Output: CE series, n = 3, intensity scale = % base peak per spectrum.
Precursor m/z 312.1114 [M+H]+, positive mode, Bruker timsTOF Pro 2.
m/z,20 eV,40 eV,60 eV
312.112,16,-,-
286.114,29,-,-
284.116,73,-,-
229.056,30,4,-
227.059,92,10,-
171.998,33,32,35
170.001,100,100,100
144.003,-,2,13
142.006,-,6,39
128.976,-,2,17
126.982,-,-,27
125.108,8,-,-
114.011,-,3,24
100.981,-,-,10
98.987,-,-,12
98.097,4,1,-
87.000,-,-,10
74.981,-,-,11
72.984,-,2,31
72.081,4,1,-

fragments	284.116 C13H19ClN3O2+; 227.059 C10H12ClN2O2+; 170.001 C7H5ClNO2+; 142.006 C6H5ClNO+; 126.982 C5H2ClNO+; 114.011 C5H5ClN+; 98.987 C4H2ClN+
formula	C14H18ClN3O3
smiles	CCC1C(=O)NCCCN1C(=O)c1cnc(OC)c(Cl)c1
